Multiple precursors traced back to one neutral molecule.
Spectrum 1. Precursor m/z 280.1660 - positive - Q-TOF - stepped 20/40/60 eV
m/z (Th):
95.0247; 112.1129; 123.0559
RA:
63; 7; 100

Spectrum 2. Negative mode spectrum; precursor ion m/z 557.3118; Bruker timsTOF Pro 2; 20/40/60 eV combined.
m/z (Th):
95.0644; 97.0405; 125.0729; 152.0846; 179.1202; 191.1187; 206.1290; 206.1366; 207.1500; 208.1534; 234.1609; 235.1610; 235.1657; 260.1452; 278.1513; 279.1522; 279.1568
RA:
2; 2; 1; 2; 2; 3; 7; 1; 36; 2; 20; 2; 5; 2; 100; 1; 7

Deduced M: 279.1587 from 280.1660 as [M+H]+, 279.1595 from 557.3118 as [2M-H]-.
FORMULA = C14H21N3O3
FRAGMENTS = from the [2M-H]- precursor, 278.1513 C14H20N3O3-, 234.1609 C13H20N3O-, 206.1290 C11H16N3O-
SMILES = CCn1cc(C(=O)N(CC(=O)O)C2CCCCC2)cn1
